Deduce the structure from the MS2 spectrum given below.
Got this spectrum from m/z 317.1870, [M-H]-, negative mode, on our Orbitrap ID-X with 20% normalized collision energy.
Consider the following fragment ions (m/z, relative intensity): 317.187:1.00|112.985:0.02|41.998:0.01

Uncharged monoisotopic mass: 318.1943. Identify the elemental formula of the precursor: C18H25N2O3-. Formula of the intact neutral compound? C18H26N2O3. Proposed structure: Cc1cc(CCNC(=O)N2CCC3(CCOC3)C2)cc(C)c1O.
